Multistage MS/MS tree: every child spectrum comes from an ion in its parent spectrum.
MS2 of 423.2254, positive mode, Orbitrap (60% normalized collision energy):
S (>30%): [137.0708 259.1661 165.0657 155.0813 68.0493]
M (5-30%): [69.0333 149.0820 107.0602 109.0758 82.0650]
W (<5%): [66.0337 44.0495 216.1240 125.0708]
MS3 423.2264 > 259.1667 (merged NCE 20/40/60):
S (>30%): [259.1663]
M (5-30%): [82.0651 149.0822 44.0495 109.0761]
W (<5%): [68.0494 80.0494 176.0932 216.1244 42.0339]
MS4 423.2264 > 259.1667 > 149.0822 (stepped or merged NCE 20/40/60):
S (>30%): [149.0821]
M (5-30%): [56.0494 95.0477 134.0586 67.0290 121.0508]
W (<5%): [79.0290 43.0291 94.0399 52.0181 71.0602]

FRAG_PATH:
C21H27N8O2+ -(C8H8N2O2)-> C13H19N6+ -(C6H10N2)-> C7H9N4+
adduct: [M+H]+
formula: C21H26N8O2
smiles: CCc1nnc2ccc(N3CC4CN(C(=O)Cn5cnc(C)c(C)c5=O)CC4C3)nn12
